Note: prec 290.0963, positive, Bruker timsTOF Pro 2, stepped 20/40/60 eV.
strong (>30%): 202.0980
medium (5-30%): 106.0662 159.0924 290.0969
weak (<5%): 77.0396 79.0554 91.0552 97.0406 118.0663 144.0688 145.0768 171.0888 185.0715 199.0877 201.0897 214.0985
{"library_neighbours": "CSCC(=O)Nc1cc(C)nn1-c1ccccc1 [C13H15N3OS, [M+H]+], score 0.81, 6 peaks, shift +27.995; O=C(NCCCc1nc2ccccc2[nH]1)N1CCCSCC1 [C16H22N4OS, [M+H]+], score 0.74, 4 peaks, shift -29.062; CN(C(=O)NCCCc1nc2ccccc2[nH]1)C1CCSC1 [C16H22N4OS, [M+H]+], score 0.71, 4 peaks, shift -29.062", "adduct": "[M+H]+", "neutral_mass": "289.0885", "formula": "C14H15N3O2S", "groups": "amide, thioether, benzene ring, pyrimidine", "name": "N-[2-methyl-4-(pyrimidin-2-yloxy)phenyl]-2-(methylsulfanyl)acetamide", "smiles": "CSCC(=O)Nc1ccc(Oc2ncccn2)cc1C"}
